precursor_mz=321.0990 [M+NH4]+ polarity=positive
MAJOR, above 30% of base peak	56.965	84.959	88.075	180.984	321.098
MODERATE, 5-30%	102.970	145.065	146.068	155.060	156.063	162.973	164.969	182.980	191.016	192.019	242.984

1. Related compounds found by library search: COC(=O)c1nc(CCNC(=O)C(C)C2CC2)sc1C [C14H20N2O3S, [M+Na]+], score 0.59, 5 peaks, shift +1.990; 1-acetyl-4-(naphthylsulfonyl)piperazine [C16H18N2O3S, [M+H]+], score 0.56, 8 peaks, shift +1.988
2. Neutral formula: C16H14ClNO3
3. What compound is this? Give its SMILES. C(COc1ccccc1Cl)n1c(=O)oc2ccc(C)cc21
4. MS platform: Orbitrap ID-X, MSn scans merged into one pseudo-MS2
5. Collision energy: stepped or merged NCE 20/30/40/60
